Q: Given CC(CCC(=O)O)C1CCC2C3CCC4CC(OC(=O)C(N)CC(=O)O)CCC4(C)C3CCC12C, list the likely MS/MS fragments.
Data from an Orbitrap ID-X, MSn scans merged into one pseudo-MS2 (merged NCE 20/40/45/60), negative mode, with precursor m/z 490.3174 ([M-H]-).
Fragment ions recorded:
MZ:
490.3158 375.2888 114.0193 86.0243 72.0088 71.0136 70.0295 41.9983
RA:
100 41 77 2 27 90 12 13
